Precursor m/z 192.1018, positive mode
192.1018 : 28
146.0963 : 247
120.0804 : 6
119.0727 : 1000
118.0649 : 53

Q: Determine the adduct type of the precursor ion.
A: [M+H]+
Q: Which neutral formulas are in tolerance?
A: C11H13NO2 (-0.6 ppm), C6H14ClN5 (+3.9 ppm)
Q: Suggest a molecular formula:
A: C11H13NO2
Q: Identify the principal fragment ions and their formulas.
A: 146.0963 C10H12N+; 119.0727 C8H9N+; 118.0649 C8H8N+
Q: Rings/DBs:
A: 6
Q: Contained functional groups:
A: carboxylic acid; aniline nitrogen; benzene ring
Q: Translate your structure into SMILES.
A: CC(C(=O)O)N1CCc2ccccc21
Q: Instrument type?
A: Orbitrap ID-X
Q: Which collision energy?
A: NCE 30%
